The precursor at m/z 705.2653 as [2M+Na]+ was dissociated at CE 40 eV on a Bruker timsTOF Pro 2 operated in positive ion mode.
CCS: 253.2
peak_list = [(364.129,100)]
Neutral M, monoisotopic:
341.1376
Deduce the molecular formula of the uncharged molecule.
C18H19N3O4
